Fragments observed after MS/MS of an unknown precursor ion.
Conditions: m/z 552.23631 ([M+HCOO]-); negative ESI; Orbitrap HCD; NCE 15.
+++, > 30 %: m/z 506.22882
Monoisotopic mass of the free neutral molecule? 507.2383
Can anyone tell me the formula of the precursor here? C30H30N7O4-
What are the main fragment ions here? 506.22882 C29H28N7O2-
What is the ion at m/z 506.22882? C29H28N7O2-
What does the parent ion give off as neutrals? CH2O2 (formic acid from the adduct) to 506.22882
Neutral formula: C29H29N7O2
IHD? 19
Ontology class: Anilides
What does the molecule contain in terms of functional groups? amide, tertiary amine, aniline nitrogen, benzene ring, pyridine, pyrimidine
In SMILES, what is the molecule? Cc1cc(NC(=O)c2cccc(NC(=O)C=CCN(C)C)c2)ccc1Nc1nccc(-c2cccnc2)n1
What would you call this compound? JNK-IN-8
